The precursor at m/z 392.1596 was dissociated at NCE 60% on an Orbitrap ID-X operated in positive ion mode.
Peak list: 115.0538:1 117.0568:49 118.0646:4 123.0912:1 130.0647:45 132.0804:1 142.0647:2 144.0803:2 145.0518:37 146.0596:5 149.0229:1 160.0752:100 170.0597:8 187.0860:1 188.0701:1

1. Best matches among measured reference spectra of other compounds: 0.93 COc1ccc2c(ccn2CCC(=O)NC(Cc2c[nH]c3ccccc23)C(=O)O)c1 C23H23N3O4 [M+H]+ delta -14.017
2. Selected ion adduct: [M+H]+
3. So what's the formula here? C22H21N3O4
4. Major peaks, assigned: 160.0752 C10H10NO+; 130.0647 C9H8N+; 117.0568 C8H7N+
5. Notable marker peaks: 130.0647 = indolylmethyl (quinolinium)
6. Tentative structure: C(=O)(O)C(Cc1c[nH]c2ccccc12)NC(=O)Cn1ccc2cc(OC)ccc21
